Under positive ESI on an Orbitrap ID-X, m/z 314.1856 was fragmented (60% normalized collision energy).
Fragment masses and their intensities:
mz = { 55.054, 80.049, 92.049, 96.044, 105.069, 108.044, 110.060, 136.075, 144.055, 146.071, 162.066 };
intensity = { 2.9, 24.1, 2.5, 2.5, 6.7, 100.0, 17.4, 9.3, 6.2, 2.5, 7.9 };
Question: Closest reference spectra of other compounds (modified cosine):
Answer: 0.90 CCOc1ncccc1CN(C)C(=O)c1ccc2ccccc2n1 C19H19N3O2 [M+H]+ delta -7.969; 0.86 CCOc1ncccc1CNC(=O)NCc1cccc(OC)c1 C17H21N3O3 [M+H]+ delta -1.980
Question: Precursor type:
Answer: [M+H]+
Question: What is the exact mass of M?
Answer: 313.1790
Question: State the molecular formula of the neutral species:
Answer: C18H23N3O2
Question: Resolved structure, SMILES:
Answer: CCOc1ncccc1CN(C)C(=O)NCCc1ccccc1
Question: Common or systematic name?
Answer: 3-[(2-ETHOXYPYRIDIN-3-YL)METHYL]-3-METHYL-1-(2-PHENYLETHYL)UREA
